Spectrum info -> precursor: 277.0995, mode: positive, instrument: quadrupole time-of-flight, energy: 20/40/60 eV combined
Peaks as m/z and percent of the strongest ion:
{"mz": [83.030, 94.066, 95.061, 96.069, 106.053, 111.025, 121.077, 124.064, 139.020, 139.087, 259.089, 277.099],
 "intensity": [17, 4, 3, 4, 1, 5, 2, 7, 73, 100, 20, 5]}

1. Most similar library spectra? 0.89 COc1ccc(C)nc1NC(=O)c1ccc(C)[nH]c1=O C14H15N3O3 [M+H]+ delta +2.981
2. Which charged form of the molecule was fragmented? [M+H]+
3. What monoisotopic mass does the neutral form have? 276.0910
4. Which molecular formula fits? C14H13FN2O3
5. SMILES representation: COc1ncc(C)cc1NC(=O)c1ccc(O)cc1F
